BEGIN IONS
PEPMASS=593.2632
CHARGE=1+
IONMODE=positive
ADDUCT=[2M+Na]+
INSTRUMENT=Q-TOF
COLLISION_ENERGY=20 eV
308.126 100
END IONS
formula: C17H19NO3
fragments: 308.126 C17H19NNaO3+
